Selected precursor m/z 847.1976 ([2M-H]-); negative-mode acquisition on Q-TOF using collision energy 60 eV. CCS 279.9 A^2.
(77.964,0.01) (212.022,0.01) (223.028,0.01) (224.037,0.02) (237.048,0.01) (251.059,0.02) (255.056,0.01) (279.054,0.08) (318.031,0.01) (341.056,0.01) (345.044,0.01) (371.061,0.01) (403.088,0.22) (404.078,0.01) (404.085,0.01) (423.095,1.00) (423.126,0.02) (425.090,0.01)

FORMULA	C18H18F2N4O4S
SMILES	COc1cc(F)cc(F)c1C1CN(c2nc3cc(S(N)(=O)=O)ccc3[nH]2)CCO1
